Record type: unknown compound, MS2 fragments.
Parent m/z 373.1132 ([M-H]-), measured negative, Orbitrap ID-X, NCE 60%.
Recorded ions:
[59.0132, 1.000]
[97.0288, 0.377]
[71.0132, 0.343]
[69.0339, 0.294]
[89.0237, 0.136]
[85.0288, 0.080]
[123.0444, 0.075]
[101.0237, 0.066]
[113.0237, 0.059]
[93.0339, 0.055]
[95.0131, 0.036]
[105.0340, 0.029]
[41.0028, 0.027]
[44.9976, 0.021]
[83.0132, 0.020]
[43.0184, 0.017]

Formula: C16H22O10
Smiles: C=CC1C(OC2OC(CO)C(O)C(O)C2O)OC=C2C(=O)OC(O)CC21
Name: Secologanic acid
Main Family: Rubiaceae
